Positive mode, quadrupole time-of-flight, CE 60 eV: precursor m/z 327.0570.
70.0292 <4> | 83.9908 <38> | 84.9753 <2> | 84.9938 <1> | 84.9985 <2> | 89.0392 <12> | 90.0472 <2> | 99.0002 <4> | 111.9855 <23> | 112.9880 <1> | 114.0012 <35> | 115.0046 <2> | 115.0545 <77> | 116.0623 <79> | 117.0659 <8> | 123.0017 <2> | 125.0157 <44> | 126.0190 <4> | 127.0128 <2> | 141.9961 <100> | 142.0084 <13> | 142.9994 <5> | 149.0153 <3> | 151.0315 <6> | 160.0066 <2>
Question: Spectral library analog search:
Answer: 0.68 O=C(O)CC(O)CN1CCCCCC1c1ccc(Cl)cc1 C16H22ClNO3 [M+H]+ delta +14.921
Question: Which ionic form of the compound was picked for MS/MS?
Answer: [M+H]+
Question: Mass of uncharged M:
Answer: 326.0492
Question: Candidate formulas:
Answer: C14H12ClF5O (+0.1 ppm), C14H15ClN2O3S (+1.6 ppm), C18H12FO3P (-3.3 ppm); 103 CHNOPSFCl formulas within 10 ppm
Question: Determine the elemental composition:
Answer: C14H15ClN2O3S
Question: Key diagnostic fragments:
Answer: 125.0157 = chlorobenzyl
Question: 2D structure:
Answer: c1cc(Cl)ccc1C(CO)CNC(=O)c1csc(CO)n1
Question: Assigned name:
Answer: N-[2-(4-chlorophenyl)-3-hydroxypropyl]-2-(hydroxymethyl)-1,3-thiazole-4-carboxamide
